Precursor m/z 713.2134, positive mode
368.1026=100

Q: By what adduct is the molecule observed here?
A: [2M+Na]+
Q: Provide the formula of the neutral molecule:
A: C15H18F3N3OS
Q: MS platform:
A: Bruker timsTOF Pro 2
Q: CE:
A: 20/40/60 eV combined
Q: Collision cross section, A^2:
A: 237.5
